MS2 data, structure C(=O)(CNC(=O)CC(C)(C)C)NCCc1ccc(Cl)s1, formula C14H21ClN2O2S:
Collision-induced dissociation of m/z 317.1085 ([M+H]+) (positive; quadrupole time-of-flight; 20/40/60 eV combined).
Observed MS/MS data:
30-100%: 144.9878 [C6H6ClS+] 219.0364 [C8H12ClN2OS+] 162.0147 [C6H9ClNS+] 156.1027 [C8H14NO2+] 99.0808 [C6H11O+]. 5-30%: 126.0379 [C6H8NS+].
CCS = 176.9
